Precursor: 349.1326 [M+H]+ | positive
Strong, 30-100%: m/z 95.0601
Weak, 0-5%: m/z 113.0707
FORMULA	C16H20N4O3S
FRAGMENTS	95.0601 C5H7N2+
GROUPS	lactam, sulfonamide, benzene ring, pyrazole
SMILES	Cn1ccc(CNS(=O)(=O)c2ccc3c(c2)C(C)(C)CC(=O)N3)n1
INSTRUMENT	Orbitrap ID-X
COLLISION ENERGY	NCE 30%
